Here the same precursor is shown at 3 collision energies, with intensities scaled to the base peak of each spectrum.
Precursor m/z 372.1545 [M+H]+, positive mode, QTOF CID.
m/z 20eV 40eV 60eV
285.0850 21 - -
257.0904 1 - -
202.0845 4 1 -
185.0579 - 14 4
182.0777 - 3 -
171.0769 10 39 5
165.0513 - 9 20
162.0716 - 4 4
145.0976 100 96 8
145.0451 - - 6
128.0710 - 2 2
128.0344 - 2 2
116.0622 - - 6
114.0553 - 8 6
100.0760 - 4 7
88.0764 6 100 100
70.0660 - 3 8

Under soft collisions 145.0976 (C6H13N2O2+) leads; under hard collisions 88.0764 (C4H10NO+) leads.
- Write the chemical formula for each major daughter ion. 285.0850 C13H12F3N2O2+; 185.0579 C10H8F3+; 171.0769 C7H11N2O3+; 165.0513 C10H7F2+; 145.0976 C6H13N2O2+; 88.0764 C4H10NO+
- Assigned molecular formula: C17H20F3N3O3
- Annotation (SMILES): O=C(NCC(=O)N1CCOCC1)NC1CC1c1ccccc1C(F)(F)F
